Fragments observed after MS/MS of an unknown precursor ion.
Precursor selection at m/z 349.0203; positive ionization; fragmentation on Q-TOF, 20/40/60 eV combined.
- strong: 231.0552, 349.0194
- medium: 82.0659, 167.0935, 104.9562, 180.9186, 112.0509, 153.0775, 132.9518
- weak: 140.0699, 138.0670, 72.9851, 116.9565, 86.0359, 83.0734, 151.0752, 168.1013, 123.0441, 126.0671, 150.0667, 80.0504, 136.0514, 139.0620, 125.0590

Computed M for [M+H]+: 349.0203 - 1.0073 = 348.0130
Elemental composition C11H13ClN4O3S2 (+3.6 ppm, RDBE 7), picked from 146 formulas within 10 ppm.
Main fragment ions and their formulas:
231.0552 C7H11N4O3S+, loss of C4H3ClS
180.9186 C4H2ClO2S2+, loss of C7H12N4O
167.0935 C7H11N4O+, loss of C4H3ClO2S2
153.0775 C6H9N4O+, loss of C5H5ClO2S2
138.0670 C6H8N3O+, loss of C5H6ClNO2S2
112.0509 C4H6N3O+, loss of C7H8ClNO2S2
82.0659 C5H8N+, loss of C6H6ClN3O3S2
Each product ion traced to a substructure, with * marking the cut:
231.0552 *S(=O)(=O)N1CCC(c2nc(=O)[nH][nH]2)CC1
180.9186 *S(=O)(=O)c1ccc(Cl)s1
167.0935 *N1CCC(c2nc(=O)[nH][nH]2)CC1
82.0659 *C1CCN(*)CC1
The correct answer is 5-{1-[(5-chlorothiophen-2-yl)sulfonyl]piperidin-4-yl}-2,3-dihydro-1H-1,2,4-triazol-3-one, C11H13ClN4O3S2, SMILES O=c1nc(C2CCN(S(=O)(=O)c3ccc(Cl)s3)CC2)[nH][nH]1.
